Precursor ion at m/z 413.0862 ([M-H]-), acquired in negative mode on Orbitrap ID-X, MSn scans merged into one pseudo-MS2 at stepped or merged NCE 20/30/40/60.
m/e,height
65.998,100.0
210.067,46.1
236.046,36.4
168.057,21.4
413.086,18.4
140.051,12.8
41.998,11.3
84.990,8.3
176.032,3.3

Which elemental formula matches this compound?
C20H13F3N4O3
Annotate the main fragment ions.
236.046 C13H6N3O2-, 210.067 C12H8N3O-, 176.032 C7H5F3NO-, 168.057 C10H6N3-, 84.990 CF3O-, 65.998 C3NO-, 41.998 CNO-
Structural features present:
amide, benzene ring, pyridine, trifluoromethyl
Structure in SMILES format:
O=C(Cc1nnc(-c2ccc3ncccc3c2)o1)Nc1ccc(OC(F)(F)F)cc1
